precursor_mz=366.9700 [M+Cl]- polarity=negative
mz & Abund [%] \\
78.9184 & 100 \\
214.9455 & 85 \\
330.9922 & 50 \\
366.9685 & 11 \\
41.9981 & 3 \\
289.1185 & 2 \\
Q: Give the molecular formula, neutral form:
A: C11H13BrN2O5
Q: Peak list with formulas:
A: 330.9922 C11H12BrN2O5-, 214.9455 C6H4BrN2O2-, 78.9184 Br-, 41.9981 CNO-
Q: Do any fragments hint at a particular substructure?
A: 78.9184 = bromide; 41.9981 = cyanate
Q: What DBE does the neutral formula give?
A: 6
Q: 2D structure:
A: c1(=O)[nH]c(=O)c(C=CBr)cn1C1CC(O)C(CO)O1
Q: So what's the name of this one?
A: Brivudine
Q: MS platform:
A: Orbitrap ID-X
Q: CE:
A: stepped or merged NCE 15/20/60
